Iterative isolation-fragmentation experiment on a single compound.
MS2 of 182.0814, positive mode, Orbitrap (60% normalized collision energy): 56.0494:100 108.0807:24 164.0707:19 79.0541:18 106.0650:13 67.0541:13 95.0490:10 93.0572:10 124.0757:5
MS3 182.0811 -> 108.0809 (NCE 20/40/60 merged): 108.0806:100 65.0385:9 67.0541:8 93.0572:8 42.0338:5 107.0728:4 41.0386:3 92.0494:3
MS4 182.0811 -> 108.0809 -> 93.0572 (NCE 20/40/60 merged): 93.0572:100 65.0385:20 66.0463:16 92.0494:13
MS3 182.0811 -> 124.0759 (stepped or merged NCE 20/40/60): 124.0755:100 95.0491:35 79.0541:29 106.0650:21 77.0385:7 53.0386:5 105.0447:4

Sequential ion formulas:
C9H12NO3+ -(C2H2O3)-> C7H10N+ -(CH3)-> C6H7N+
C9H12NO3+ -(C2H2O2)-> C7H10NO+
ADDUCT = [M+H]+
FORMULA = C9H11NO3
SMILES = Cc1cc(C)c(C(=O)O)c(=O)n1C
